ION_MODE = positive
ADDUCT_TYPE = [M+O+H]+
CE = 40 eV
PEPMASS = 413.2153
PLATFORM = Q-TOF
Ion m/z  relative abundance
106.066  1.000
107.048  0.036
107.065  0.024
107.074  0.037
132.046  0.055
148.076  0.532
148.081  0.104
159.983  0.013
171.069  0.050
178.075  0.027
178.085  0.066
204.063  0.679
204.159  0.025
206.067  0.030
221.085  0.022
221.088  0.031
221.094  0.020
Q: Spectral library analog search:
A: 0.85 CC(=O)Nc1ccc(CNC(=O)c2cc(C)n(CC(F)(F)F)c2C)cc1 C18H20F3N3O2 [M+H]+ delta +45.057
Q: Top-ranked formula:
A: C20H27F3N4O
Q: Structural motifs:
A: amide; tertiary amine; aniline nitrogen; nitrile; benzene ring; trifluoromethyl
Q: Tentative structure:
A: CC(C)CN(CC(F)(F)F)C(=O)CN1CCCN(c2ccccc2C#N)CC1
Q: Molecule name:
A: 2-[4-(2-cyanophenyl)-1,4-diazepan-1-yl]-N-(2-methylpropyl)-N-(2,2,2-trifluoroethyl)acetamide
